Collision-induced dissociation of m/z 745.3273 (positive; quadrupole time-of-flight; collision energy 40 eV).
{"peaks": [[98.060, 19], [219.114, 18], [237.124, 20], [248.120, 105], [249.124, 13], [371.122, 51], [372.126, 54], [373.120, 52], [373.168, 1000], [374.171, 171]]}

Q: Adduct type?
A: [2M+H]+
Q: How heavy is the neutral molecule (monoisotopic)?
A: 372.1598
Q: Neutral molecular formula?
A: C19H21FN4O3
Q: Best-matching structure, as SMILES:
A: O=C1CCCC(C(=O)N2CCCC(c3nc(-c4ccc(F)cc4)no3)C2)N1
